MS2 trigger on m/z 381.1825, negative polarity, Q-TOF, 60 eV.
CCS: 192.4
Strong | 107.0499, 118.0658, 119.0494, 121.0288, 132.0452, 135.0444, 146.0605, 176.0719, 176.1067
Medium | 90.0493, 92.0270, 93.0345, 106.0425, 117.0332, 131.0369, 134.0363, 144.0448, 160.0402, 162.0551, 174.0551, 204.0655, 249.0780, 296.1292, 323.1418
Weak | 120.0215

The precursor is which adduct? [M-H]-. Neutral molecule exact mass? 382.1893. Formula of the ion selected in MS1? C22H25N2O4-. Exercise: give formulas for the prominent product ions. 146.0605 C9H8NO-, 135.0444 C8H7O2-, 121.0288 C7H5O2-. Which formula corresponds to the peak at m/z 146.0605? C9H8NO-. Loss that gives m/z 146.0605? C13H17NO3. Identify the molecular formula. C22H26N2O4. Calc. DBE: 11. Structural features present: amide, phenol, tertiary amine, benzene ring, morpholine. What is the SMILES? O=C(c1cccc(CN2CCOCC2)c1)N1CCOC(c2cccc(O)c2)C1.
